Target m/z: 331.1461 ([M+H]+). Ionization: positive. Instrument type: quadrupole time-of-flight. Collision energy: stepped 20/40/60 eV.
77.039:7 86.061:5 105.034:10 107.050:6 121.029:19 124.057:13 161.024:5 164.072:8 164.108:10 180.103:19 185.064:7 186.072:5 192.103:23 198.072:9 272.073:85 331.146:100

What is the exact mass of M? 330.1380. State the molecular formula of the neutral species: C18H19FN2O3. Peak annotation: 272.073 C15H11FNO3+, 198.072 C13H9FN+, 124.057 C7H7FN+. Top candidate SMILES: CCN(C)C(=O)c1cccc(OCC(=O)Nc2cccc(F)c2)c1. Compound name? N-ethyl-3-{[(3-fluorophenyl)carbamoyl]methoxy}-N-methylbenzamide.
